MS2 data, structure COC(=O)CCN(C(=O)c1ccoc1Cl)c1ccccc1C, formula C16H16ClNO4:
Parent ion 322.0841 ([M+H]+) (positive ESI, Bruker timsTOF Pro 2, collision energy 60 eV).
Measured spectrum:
128.9740 100
86.9636 38
72.9844 26
100.9792 9
